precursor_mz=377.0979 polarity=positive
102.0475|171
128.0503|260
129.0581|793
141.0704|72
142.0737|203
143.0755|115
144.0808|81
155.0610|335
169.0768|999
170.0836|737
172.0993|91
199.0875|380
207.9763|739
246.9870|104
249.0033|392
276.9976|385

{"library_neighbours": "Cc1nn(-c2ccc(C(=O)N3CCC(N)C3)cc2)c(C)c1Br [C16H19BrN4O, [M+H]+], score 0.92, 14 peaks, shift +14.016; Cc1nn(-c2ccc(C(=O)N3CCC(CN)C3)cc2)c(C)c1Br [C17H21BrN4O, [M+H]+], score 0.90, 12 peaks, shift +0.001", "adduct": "[M+H]+", "formula": "C17H21BrN4O", "fragments": "170.0836 C11H10N2+; 169.0768 C11H9N2+; 129.0581 C9H7N+", "rdbe": "9", "smiles": "Cc1nn(-c2ccc(C(=O)N3CCNC(C)C3)cc2)c(C)c1Br", "instrument": "Bruker timsTOF Pro 2", "collision_energy": "60 eV", "ccs": "190.8"}
